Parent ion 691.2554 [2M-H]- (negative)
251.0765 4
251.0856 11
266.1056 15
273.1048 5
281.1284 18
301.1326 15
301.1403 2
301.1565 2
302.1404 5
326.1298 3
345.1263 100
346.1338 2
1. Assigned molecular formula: C18H19FN2O4
2. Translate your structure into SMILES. COc1cc(F)cc(OC)c1C=Cc1ncc(C(=O)O)c(C(C)C)n1
3. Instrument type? Bruker timsTOF Pro 2
4. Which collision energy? 20/40/60 eV combined
5. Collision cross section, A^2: 246.6
